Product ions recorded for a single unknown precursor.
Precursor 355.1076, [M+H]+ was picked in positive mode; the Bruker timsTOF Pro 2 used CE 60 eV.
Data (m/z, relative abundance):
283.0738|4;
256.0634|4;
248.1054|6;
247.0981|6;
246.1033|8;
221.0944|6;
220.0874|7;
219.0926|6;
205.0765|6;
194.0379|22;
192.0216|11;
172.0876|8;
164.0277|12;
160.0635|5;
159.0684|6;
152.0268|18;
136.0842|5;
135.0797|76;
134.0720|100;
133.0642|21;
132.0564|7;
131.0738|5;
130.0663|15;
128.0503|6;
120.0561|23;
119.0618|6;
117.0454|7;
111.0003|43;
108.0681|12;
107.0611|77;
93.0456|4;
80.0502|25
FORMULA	C17H15ClN6O
GROUPS	amide; benzene ring; pyrimidine; aryl chloride
SMILES	c1ncc2c(n1)CN(C(=O)c1nnn(-c3cccc(Cl)c3)c1C)CC2
